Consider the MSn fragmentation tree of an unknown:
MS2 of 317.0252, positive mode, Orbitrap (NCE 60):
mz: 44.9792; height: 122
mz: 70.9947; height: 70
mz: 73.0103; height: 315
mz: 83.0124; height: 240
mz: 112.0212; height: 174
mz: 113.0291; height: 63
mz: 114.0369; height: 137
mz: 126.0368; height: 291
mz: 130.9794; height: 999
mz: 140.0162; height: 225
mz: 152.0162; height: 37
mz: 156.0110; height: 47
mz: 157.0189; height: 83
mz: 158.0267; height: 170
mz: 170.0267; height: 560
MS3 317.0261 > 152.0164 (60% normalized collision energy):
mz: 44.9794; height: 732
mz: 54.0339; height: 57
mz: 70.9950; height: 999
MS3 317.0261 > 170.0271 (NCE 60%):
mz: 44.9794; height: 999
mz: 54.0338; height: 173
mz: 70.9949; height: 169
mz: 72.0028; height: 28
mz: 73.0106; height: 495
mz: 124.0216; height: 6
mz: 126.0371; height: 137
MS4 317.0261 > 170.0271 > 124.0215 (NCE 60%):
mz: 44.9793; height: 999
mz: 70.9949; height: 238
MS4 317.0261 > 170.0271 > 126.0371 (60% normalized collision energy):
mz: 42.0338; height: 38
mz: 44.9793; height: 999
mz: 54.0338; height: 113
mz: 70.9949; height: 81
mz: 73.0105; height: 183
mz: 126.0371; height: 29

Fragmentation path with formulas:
C11H13N2O5S2+ -(C4H7NO4S)-> C7H6NOS+
C11H13N2O5S2+ -(C4H5NO3S)-> C7H8NO2S+ -(CH2O2)-> C6H6NS+
C11H13N2O5S2+ -(C4H5NO3S)-> C7H8NO2S+ -(CO2)-> C6H8NS+
ADDUCT	[M+H]+
FORMULA	C11H12N2O5S2
NAME	2-[2-(furan-3-sulfonamido)ethyl]-4-methyl-1,3-thiazole-5-carboxylic acid
SMILES	N(CCc1nc(C)c(C(=O)O)s1)S(=O)(=O)c1ccoc1
